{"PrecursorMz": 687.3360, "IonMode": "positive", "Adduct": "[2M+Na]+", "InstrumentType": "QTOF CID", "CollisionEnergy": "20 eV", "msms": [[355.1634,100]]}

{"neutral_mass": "332.1736", "formula": "C18H24N2O4", "precursor_ion": "C36H48N4NaO8+"}
